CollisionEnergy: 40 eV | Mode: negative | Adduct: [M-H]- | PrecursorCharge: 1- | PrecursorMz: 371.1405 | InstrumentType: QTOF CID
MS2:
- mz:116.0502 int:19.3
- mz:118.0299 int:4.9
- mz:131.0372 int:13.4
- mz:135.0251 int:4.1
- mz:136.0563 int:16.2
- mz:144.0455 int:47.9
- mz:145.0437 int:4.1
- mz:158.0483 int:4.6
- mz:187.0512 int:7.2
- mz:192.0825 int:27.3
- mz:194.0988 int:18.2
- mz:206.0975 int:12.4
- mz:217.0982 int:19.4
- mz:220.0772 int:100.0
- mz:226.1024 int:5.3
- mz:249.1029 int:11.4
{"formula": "C20H21FN2O4", "smiles": "O=C(O)c1ccc(CNC(=O)C(c2ccccc2F)N2CCOCC2)cc1"}
